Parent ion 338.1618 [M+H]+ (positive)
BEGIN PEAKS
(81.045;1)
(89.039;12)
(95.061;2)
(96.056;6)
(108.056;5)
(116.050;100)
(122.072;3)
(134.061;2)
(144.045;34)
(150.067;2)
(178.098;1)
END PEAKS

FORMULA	C18H19N5O2
PRECURSOR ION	C18H20N5O2+
SMILES	O=C(NC1CCOCC1Nc1ccncn1)c1cccc2[nH]ccc12
INSTRUMENT	Bruker timsTOF Pro 2
COLLISION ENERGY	60 eV
CCS	185.1
